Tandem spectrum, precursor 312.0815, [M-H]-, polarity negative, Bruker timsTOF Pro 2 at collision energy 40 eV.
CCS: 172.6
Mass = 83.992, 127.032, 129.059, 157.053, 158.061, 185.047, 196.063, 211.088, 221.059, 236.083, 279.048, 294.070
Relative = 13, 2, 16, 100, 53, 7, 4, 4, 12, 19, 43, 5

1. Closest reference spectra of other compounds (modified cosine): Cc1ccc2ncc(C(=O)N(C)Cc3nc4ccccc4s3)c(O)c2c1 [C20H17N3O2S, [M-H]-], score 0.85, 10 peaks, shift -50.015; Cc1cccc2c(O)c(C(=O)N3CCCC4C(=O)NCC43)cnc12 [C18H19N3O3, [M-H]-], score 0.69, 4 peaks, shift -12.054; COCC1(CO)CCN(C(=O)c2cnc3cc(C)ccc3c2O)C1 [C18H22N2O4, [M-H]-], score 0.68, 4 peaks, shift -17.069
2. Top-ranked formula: C16H15N3O2S
3. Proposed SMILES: Cc1cccc2c(O)c(C(=O)N(C)Cc3nccs3)cnc12
